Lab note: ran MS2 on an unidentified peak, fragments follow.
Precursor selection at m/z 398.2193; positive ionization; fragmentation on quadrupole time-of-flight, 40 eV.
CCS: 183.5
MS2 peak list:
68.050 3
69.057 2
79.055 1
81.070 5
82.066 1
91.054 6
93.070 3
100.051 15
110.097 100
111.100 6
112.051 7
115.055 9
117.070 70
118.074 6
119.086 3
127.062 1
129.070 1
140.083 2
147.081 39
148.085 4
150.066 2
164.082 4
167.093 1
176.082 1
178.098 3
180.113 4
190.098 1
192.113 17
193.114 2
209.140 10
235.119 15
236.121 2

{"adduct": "[M+H]+", "formula": "C21H27N5O3", "smiles": "Cn1c(C2C(C3CC3)CCN2C(=O)NCc2cccc3c2CCOC3)n[nH]c1=O"}
